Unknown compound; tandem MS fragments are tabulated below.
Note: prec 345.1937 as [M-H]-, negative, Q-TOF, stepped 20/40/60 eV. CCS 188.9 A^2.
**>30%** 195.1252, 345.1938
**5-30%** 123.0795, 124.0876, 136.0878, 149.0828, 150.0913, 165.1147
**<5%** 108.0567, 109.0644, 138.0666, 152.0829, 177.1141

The [M-H]- assignment implies a neutral mass of 345.1937 + 1.0073 = 346.2010 Da.
Mass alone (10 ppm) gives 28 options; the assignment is C18H26N4O3, error +1.4 ppm, RDBE 8.
Observed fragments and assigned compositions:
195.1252 C9H15N4O-, loss of C9H10O2
165.1147 C8H13N4-, loss of C10H12O3
150.0913 C9H12NO-, loss of C9H13N3O2
149.0828 C7H9N4-, loss of C11H16O3
138.0666 C6H8N3O-, loss of C12H17NO2
136.0878 C7H10N3-, loss of C11H15NO3
124.0876 C6H10N3-, loss of C12H15NO3
Fragment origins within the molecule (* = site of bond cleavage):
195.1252 *N1CCOC(c2nc(C(C)C)n[nH]2)C1
138.0666 *OC(*)c1nc(C(C)C)n[nH]1
136.0878 *CC(*)c1nc(C(C)C)n[nH]1
124.0876 *C(*)c1nc(C(C)C)n[nH]1
The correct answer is 2-(2,5-dimethylfuran-3-yl)-1-{2-[3-(propan-2-yl)-1H-1,2,4-triazol-5-yl]morpholin-4-yl}propan-1-one, C18H26N4O3, SMILES Cc1cc(C(C)C(=O)N2CCOC(c3nc(C(C)C)n[nH]3)C2)c(C)o1.
